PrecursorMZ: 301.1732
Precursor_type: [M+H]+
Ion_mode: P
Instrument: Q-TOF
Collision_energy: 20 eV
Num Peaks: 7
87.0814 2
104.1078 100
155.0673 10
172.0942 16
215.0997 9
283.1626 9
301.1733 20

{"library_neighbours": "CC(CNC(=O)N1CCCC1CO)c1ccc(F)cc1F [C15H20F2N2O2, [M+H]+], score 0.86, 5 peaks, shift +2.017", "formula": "C15H22F2N2O2", "smiles": "CC(CNC(=O)NC(C)C(C)CO)c1ccc(F)c(F)c1"}
